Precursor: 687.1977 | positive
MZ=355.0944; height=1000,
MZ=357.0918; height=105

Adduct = [2M+Na]+
Formula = C16H17ClN4O2
Instrument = Bruker timsTOF Pro 2
Collision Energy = stepped 20/40/60 eV
Ccs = 257.9
